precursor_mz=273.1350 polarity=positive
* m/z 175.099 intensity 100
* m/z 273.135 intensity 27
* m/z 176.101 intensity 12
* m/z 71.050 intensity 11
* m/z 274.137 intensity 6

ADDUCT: [M+H]+
CANDIDATE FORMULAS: C14H16N4O2 (+1.5 ppm), C14H24OS2 (+3.2 ppm), C9H22FN2O4P (-8.8 ppm); 20 CHNOPSFCl formulas within 10 ppm
FORMULA: C14H16N4O2
RDBE: 9
SMILES: Cc1cc(NC(=O)C2CCCO2)n(-c2ccccn2)n1
INSTRUMENT: Bruker timsTOF Pro 2
COLLISION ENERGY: 20 eV
CCS: 161.0
